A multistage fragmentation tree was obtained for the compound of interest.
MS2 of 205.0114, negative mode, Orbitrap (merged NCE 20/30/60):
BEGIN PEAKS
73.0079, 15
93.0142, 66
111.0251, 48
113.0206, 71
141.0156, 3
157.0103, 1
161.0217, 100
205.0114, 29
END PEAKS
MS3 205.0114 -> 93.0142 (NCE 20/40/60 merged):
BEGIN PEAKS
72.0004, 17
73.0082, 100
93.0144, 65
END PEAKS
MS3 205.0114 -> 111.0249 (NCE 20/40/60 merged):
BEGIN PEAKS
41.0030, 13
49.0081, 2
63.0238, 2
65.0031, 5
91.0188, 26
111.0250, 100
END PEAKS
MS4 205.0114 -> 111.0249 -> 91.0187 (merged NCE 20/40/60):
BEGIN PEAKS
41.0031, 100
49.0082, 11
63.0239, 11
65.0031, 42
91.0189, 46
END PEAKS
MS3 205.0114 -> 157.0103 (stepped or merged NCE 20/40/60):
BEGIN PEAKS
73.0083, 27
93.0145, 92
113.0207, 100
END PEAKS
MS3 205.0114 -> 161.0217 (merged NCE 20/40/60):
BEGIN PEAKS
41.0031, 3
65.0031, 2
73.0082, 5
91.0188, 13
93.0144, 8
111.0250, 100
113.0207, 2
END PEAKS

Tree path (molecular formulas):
C8H4F3O3- -(C2H2F2O3)-> C6H2F-
C8H4F3O3- -(C2F2O2)-> C6H4FO- -(FH)-> C6H3O-
C8H4F3O3- -(CHFO)-> C7H3F2O2-
C8H4F3O3- -(CO2)-> C7H4F3O-
adduct: [M-H]-
formula: C8H5F3O3
name: 3-(difluoromethoxy)-5-fluorobenzoic acid
smiles: O=C(O)c1cc(F)cc(OC(F)F)c1
